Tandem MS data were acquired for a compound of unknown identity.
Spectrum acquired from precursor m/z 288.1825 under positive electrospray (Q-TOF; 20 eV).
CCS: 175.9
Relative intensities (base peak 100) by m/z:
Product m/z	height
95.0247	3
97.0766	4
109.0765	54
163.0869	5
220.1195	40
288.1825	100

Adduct [M+H]+ -> M = 288.1825 - 1.0073 = 287.1752 Da
10 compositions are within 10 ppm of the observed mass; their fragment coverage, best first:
C15H21N5O +2.1 ppm, 100%
C13H26N3O2P -3.6 ppm, 95%
C14H26ClN3O -4.2 ppm, 93%
C12H22FN5O2 -1.8 ppm, 58%
C12H25N5OS -9.6 ppm, 58%
Highest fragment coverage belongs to C15H21N5O, which deviates by +2.1 ppm and has RDBE 8.
Diagnostic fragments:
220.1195 C10H14N5O+, loss of C5H8
163.0869 C9H11N2O+, loss of C6H11N3
109.0765 C6H9N2+, loss of C9H13N3O
97.0766 C5H9N2+, loss of C10H13N3O
Each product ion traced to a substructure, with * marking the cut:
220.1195 *n1nccc1C(=O)NCc1nccn1CC
163.0869 *C(=O)c1ccnn1C1CCCC1
109.0765 *Cc1nccn1CC
97.0766 *c1nccn1CC
Formula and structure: C15H21N5O; CCn1ccnc1CNC(=O)c1ccnn1C1CCCC1
